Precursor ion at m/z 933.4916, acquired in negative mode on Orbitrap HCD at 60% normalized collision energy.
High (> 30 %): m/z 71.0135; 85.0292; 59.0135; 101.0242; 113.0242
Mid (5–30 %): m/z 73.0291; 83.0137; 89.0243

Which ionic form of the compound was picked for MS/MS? [M+HCOO]-
Mass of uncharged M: 888.4930
Which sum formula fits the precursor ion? C42H77O22-
List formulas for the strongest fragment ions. 113.0242 C5H5O3-; 101.0242 C4H5O3-; 89.0243 C3H5O3-; 85.0292 C4H5O2-; 83.0137 C4H3O2-; 73.0291 C3H5O2-; 71.0135 C3H3O2-; 59.0135 C2H3O2-
Suggest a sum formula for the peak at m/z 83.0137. C4H3O2-
Which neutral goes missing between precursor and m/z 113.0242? C37H72O19
Which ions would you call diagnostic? 113.0242 = hexuronic-acid or hexose ring fragment, 59.0135 = acetate or sugar cross-ring ion
What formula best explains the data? C41H76O20
Compute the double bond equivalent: 4
State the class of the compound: Fatty acyl glycosides
Structural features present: ester, alcohol, methoxy, glycoside, long alkyl chain
Connectivity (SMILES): C(CCCCCCCCC(CCCCCC(C)OC1OC(CO)C(O)C(O)C1O)OC1OC(CO)C(O)C(O)C1O)CCC(CC(=O)OC)OC1OC(CO)C(O)C(O)C1O
